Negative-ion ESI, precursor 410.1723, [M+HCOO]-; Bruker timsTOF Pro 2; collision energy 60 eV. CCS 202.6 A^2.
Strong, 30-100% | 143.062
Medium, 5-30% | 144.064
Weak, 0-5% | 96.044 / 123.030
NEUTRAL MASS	365.1739
FORMULA	C21H23N3O3
SMILES	O=C(Cc1ccoc1)NC1CC(Cn2ccnc2-c2ccccc2)CC1O
